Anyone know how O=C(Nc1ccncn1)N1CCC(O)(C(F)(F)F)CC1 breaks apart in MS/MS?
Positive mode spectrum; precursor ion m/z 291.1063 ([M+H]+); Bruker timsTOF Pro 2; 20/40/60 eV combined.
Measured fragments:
| m/z | rel. int. | ion |
|---|---|---|
| 77.021 | 4 | C3H3F2+ |
| 85.046 | 3 |  |
| 95.028 | 8 |  |
| 96.056 | 7 |  |
| 97.040 | 7 |  |
| 103.036 | 2 | C5H5F2+ |
| 105.052 | 3 | C5H7F2+ |
| 115.036 | 14 | C3H6F3O+ |
| 122.035 | 100 | C5H4N3O+ |
| 125.021 | 3 | C4H4F3O+ |
| 132.063 | 6 | C6H8F2N+ |
| 135.042 | 7 | C6H6F3+ |
| 152.069 | 8 | C6H9F3N+ |
| 170.079 | 44 | C6H11F3NO+ |
| 196.059 | 23 | C7H9F3NO2+ |
| 291.107 | 70 | C11H14F3N4O2+ |
Collision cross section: 165.7
